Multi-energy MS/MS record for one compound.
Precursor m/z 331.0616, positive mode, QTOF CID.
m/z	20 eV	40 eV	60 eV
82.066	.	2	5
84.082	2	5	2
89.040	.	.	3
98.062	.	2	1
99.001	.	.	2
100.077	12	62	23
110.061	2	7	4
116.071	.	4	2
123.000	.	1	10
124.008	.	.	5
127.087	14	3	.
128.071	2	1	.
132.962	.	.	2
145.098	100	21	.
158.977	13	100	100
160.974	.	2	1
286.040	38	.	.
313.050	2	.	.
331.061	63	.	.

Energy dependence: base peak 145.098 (C6H13N2O2+) at low CE -> 158.977 (C7H5Cl2+) at high CE.
Adduct	[M+H]+
Fragments	286.040 C13H14Cl2NO2+, 158.977 C7H5Cl2+, 145.098 C6H13N2O2+, 127.087 C6H11N2O+, 123.000 C7H4Cl+, 100.077 C5H10NO+
Formula	C14H16Cl2N2O3
Smiles	Clc1ccc(CC(=O)N2CCCC(O)(C(N)=O)C2)c(Cl)c1
